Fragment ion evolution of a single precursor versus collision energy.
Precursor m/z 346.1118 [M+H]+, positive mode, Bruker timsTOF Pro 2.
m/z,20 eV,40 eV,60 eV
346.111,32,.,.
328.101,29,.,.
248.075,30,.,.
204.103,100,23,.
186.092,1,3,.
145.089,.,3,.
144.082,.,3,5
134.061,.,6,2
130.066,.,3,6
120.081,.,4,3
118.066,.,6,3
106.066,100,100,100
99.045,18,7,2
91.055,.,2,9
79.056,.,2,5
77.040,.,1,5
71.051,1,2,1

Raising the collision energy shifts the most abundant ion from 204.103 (C12H14NO2+) to 106.066 (C7H8N+).
- Best-fit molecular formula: C18H19NO4S
- Resolved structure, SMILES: O=C(Nc1ccccc1CS(=O)(=O)c1ccccc1)C1CCOC1
